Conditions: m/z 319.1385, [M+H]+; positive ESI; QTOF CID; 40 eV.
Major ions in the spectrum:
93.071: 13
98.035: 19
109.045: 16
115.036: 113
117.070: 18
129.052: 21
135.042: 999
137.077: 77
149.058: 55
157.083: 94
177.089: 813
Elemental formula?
C13H17F3N4O2
Canonical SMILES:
Nc1nnc(CNC(=O)C23CCC(C(F)(F)F)(CC2)CC3)o1
